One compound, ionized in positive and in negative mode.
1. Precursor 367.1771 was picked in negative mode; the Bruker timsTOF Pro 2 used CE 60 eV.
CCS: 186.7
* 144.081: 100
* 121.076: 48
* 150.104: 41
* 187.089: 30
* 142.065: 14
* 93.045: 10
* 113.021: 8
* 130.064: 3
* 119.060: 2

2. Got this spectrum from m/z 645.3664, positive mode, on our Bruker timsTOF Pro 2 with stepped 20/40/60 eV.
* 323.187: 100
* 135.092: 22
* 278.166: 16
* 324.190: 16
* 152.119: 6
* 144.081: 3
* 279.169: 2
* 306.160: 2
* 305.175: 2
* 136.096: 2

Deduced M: 322.1789 from 367.1771 as [M+HCOO]-, 322.1796 from 645.3664 as [2M+H]+.
Formula: C19H22N4O
Fragments: from the [2M+H]+ precursor, 323.187 C19H23N4O+, 152.119 C8H14N3+, 135.092 C8H11N2+
Name: 2-(7-methyl-1H-indol-3-yl)-N-[(4,5,6,7-tetrahydro-2H-indazol-3-yl)methyl]acetamide
Smiles: Cc1cccc2c(CC(=O)NCc3[nH]nc4c3CCCC4)c[nH]c12
